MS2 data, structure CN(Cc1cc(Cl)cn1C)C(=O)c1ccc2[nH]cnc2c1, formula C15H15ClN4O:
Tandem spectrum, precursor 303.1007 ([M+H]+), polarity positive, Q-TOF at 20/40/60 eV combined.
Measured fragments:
<mz_values>90.0344 92.0504 117.0447 118.0530 122.0600 123.0921 127.0172 128.0266 145.0404 165.0664 174.0680 176.0821</mz_values>
<intensity_values>0.04 0.13 0.18 0.20 0.08 0.06 0.05 1.00 0.86 0.05 0.05 0.08</intensity_values>
<ann>"C6H4N+" "C6H6N+" "C7H5N2+" "C7H6N2+" "" "C7H11N2+" "" "C6H7ClN+" "C8H5N2O+" "" "" "C9H10N3O+"</ann>
Collision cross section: 171.7
